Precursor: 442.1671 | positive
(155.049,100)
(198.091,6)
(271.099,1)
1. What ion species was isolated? [M+H]+
2. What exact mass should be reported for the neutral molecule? 441.1601
3. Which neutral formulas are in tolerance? C25H20FN5O2 (-0.6 ppm), C12H27F4N7O2S2 (-1.3 ppm), C20H20F5N5O (+2.3 ppm), C18H25FN5O5P (+4.7 ppm); 98 CHNOPSFCl formulas within 5 ppm
4. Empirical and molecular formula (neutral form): C25H20FN5O2
5. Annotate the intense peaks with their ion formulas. 198.091 C13H12NO+, 155.049 C11H7O+
6. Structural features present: amide; benzene ring; pyrazole; pyrimidine; aryl fluoride
7. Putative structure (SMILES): O=C(NCCn1ncc2c(=O)n(Cc3ccc(F)cc3)cnc21)c1cccc2ccccc12
8. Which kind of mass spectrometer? Orbitrap ID-X
9. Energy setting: NCE 30%
